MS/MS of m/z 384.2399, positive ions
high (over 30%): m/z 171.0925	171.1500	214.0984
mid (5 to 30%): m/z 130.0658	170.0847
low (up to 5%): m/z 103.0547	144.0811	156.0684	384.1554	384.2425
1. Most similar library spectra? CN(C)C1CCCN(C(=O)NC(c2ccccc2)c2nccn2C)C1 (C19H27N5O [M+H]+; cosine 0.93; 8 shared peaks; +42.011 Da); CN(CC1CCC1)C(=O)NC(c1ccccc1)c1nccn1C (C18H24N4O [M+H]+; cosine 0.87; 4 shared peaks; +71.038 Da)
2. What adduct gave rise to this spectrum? [M+H]+
3. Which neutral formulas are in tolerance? C21H29N5O2 (+1.3 ppm), C16H30ClN9 (+3.5 ppm), C17H37NO6S (-4.0 ppm); 34 CHNOPSFCl formulas within 10 ppm
4. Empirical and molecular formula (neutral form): C21H29N5O2
5. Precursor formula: C21H30N5O2+
6. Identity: N-[(1-methyl-1H-imidazol-2-yl)(phenyl)methyl]-4-[(oxolan-2-yl)methyl]piperazine-1-carboxamide
7. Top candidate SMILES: Cn1ccnc1C(NC(=O)N1CCN(CC2CCCO2)CC1)c1ccccc1
8. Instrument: Bruker timsTOF Pro 2
9. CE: stepped 20/40/60 eV
10. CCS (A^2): 191.3
